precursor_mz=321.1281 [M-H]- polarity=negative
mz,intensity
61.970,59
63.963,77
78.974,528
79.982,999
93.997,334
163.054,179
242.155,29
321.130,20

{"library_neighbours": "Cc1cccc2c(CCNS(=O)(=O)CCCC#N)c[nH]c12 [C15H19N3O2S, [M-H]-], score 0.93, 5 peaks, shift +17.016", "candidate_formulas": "C16H22N2O3S (+0.8 ppm), C11H22F4N2O2S (+4.9 ppm), C9H19FN8O2S (+5.6 ppm); 45 CHNOPSFCl formulas within 10 ppm", "formula": "C16H22N2O3S", "fragments": "163.054 C5H11N2O2S-; 93.997 CH4NO2S-; 79.982 H2NO2S-; 78.974 HNO2S-; 63.963 O2S-", "smiles": "C(C1CCCN1C(=O)C1CC1c1ccccc1C)S(N)(=O)=O", "instrument": "Bruker timsTOF Pro 2", "collision_energy": "40 eV", "ccs": "179.7"}
